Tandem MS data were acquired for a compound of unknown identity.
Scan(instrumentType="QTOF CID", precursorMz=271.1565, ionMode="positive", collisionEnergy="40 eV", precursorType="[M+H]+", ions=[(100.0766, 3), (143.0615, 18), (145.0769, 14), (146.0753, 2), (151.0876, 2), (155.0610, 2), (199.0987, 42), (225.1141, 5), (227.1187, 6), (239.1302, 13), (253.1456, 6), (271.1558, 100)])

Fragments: 253.1456 C15H17N4+; 239.1302 C14H15N4+; 225.1141 C13H13N4+; 199.0987 C11H11N4+; 145.0769 C9H9N2+; 143.0615 C9H7N2+; 100.0766 C5H10NO+
Neutral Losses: H2O (water) to 253.1456
Formula: C15H18N4O
Groups: alcohol, aniline nitrogen, benzene ring, pyrrolidine, pyrimidine
Smiles: OCC1CCN(c2cc(Nc3ccccc3)ncn2)C1
